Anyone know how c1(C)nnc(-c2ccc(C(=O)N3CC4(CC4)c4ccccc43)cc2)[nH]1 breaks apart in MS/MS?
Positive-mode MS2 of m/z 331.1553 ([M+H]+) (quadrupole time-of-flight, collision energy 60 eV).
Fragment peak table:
77.0392 / 5; 90.0343 / 38; 103.0547 / 12; 104.0499 / 5; 117.0449 / 38; 129.0449 / 3; 130.0656 / 5; 131.0609 / 13; 158.0716 / 100; 186.0671 / 13
CCS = 185.1
